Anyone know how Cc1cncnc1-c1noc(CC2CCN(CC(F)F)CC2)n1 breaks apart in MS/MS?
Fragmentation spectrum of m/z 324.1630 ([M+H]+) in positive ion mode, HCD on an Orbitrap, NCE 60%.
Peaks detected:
55.0540 ... 5 C4H7+
65.0194 ... 3 C2H3F2+
66.0335 ... 3 C4H4N+
67.0539 ... 6 C5H7+
79.0538 ... 5 C6H7+
80.0491 ... 4 C5H6N+
81.0569 ... 3
83.0488 ... 6
92.0303 ... 10 C3H4F2N+
93.0443 ... 9 C5H5N2+
94.0459 ... 5 C3H6F2N+
94.0648 ... 3 C6H8N+
95.0725 ... 5
106.0648 ... 5 C7H8N+
118.0459 ... 2 C5H6F2N+
120.0550 ... 3
126.0710 ... 9 C7H9FN+
135.0661 ... 17 C6H7N4+
144.0616 ... 9
146.0772 ... 100 C7H10F2N+
